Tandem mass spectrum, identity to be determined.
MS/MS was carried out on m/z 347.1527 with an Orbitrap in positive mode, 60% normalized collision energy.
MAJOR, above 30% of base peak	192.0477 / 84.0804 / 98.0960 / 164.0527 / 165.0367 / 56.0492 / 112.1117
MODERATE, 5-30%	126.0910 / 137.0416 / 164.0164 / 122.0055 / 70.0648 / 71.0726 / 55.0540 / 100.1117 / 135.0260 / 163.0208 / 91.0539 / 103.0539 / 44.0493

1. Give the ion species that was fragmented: [M+H]+
2. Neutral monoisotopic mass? 346.1463
3. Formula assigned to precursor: C17H23N4O2S+
4. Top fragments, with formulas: 98.0960 C6H12N+, 84.0804 C5H10N+, 56.0492 C3H6N+
5. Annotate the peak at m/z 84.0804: C5H10N+
6. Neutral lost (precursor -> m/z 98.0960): C11H11N3O2S
7. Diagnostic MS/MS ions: 84.0804 = tetrahydropyridinium (piperidine type)
8. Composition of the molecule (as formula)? C17H22N4O2S
9. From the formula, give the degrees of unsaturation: 9
10. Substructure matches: amide; piperidine; thiophene
11. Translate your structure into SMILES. CC1CCN(C(=O)Cn2nnc3sc4c(c3c2=O)CCCC4)CC1
